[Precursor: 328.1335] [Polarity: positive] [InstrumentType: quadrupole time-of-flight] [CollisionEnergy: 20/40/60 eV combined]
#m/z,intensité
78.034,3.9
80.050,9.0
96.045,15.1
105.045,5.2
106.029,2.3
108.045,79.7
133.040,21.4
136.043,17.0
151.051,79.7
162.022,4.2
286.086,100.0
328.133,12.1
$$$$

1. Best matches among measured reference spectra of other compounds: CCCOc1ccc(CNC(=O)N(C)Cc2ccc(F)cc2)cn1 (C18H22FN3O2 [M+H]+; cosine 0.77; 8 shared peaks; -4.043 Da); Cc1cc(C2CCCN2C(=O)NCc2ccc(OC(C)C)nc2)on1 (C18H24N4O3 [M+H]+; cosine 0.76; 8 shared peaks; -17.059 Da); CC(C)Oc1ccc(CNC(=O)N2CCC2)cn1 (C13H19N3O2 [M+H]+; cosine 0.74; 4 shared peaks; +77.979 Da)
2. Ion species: [M+H]+
3. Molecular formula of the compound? C14H21N3O4S
4. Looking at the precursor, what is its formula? C14H22N3O4S+
5. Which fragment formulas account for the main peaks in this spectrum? 286.086 C11H16N3O4S+; 151.051 C7H7N2O2+; 136.043 C4H10NO2S+; 133.040 C7H5N2O+; 108.045 C6H6NO+; 105.045 C6H5N2+; 96.045 C5H6NO+; 80.050 C5H6N+
6. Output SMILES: CC(C)Oc1ccc(CNC(=O)N2CCS(=O)(=O)CC2)cn1
